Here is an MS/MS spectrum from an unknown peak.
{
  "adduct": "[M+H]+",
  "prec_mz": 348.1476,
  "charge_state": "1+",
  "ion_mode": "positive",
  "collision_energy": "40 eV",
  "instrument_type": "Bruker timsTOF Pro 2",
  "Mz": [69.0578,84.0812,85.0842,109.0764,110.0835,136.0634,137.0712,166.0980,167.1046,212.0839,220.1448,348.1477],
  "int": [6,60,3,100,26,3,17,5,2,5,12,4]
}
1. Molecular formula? C18H22ClN3O2
2. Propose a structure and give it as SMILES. Cc1n[nH]c(C)c1CC(=O)N1CCCC(Oc2ccccc2Cl)C1
3. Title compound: 1-[3-(2-chlorophenoxy)piperidin-1-yl]-2-(3,5-dimethyl-1H-pyrazol-4-yl)ethan-1-one
